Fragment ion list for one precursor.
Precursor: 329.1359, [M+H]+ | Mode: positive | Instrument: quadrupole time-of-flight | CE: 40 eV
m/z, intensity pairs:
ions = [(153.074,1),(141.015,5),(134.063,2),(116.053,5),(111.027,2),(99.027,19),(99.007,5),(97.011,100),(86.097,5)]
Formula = C15H24N2O2S2
Groups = alcohol; urea; thioether; thiophene
Name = 3-[(3-hydroxythiolan-3-yl)methyl]-1-[3-methyl-1-(thiophen-2-yl)butyl]urea
Smiles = C1SCCC1(O)CNC(=O)NC(CC(C)C)c1cccs1
